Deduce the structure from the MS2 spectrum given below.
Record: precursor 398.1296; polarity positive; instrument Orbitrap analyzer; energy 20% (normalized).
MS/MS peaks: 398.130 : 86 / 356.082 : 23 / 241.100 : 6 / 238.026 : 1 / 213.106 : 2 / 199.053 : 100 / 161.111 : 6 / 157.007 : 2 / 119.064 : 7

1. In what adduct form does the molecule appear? [M+H]+
2. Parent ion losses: C3H6 (propene) to 356.082
3. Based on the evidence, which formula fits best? C18H24ClN3O3S
4. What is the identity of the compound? N-(5-chloro-2-methoxyphenyl)-2-[3-isopropyl-2-(isopropylimino)-4-oxo-1,3-thiazolidin-5-yl]acetamide
5. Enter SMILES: COc1ccc(Cl)cc1NC(=O)CC1SC(=NC(C)C)N(C(C)C)C1=O
